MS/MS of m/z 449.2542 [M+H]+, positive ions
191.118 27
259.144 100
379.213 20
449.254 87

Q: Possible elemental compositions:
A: C18H36N6O5S (+0.3 ppm), C26H32N4O3 (-1.2 ppm), C21H40F4OS2 (+2.8 ppm), C26H37FO3S (+4.9 ppm); 56 CHNOPSFCl formulas within 5 ppm
Q: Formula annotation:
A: C26H32N4O3
Q: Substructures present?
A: amide; lactam; aniline nitrogen; benzene ring; piperazine
Q: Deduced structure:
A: Cc1cccc(N2CCN(C(=O)C3CC(=O)N(c4cccc(NC(=O)C(C)C)c4)C3)CC2)c1
Q: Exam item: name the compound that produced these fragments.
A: 2-METHYL-N-(3-{4-[4-(3-METHYLPHENYL)PIPERAZINE-1-CARBONYL]-2-OXOPYRROLIDIN-1-YL}PHENYL)PROPANAMIDE
Q: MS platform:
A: Orbitrap ID-X
Q: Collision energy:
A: 20% (normalized)
